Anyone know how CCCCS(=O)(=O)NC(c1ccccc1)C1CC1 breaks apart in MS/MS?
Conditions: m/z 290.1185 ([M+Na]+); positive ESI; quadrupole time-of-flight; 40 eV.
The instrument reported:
30-100%:
91.055 [C7H7+]; 131.086 [C10H11+]
5-30%:
116.062 [C9H8+]; 129.074
0-5%:
79.055 [C6H7+]; 104.060; 105.034; 115.054 [C9H7+]; 116.008; 129.068; 132.097; 137.098; 145.090 [C7H15NS+]; 160.088; 169.016 [C5H8NNaO2S+]; 170.040
Collision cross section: 169.2
